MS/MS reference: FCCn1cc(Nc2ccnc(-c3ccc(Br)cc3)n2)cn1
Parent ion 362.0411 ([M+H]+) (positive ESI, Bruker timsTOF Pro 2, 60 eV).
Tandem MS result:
above 30% of base peak: 81.046 [C4H5N2+] / 108.056 [C5H6N3+] / 135.067 / 181.960
5-30%: 94.041 [C4H4N3+] / 103.042 / 107.061 / 118.040 / 120.056 / 127.067 / 134.071 / 140.062 / 154.078 / 161.082 / 181.089 / 232.972 [C10H6BrN2+]
CCS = 178.3
